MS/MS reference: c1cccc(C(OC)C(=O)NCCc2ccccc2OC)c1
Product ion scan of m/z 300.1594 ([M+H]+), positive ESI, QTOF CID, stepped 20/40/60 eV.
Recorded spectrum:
240.139 100
135.080 80
150.092 45
105.070 41
91.055 17
77.039 17
103.055 17
79.055 16
CCS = 246.0
